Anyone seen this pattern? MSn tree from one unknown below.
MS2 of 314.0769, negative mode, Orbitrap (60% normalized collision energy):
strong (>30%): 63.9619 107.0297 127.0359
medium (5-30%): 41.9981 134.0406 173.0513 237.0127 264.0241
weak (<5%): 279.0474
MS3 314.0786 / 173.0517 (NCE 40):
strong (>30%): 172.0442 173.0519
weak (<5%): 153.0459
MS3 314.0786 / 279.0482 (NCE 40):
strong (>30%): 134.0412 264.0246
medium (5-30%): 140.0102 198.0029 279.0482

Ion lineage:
C13H14F2N3O2S-, minus CH4F gives C12H10FN3O2S-
Q: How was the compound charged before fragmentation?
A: [M-H]-
Q: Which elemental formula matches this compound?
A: C13H15F2N3O2S
Q: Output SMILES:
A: CCc1nn(C)cc1NS(=O)(=O)c1cc(C)c(F)cc1F
